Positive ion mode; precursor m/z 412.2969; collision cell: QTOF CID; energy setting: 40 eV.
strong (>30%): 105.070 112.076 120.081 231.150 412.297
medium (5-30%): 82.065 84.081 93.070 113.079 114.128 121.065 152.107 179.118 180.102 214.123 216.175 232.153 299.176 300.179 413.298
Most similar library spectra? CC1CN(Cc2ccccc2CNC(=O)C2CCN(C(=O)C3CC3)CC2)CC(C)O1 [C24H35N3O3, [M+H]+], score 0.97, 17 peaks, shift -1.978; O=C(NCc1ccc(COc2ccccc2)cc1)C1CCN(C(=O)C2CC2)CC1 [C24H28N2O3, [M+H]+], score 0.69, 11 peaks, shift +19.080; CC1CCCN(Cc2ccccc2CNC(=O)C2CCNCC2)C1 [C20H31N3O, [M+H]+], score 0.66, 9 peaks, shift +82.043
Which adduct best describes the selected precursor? [M+H]+
Best-fit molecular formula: C25H37N3O2
Top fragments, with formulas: 299.176 C18H23N2O2+; 231.150 C14H19N2O+; 216.175 C15H22N+; 152.107 C9H14NO+; 121.065 C8H9O+; 120.081 C8H10N+; 112.076 C6H10NO+; 105.070 C8H9+
Name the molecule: 1-cyclopropanecarbonyl-N-({2-[(3,5-dimethylpiperidin-1-yl)methyl]phenyl}methyl)piperidine-4-carboxamide
Proposed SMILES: CC1CC(C)CN(Cc2ccccc2CNC(=O)C2CCN(C(=O)C3CC3)CC2)C1
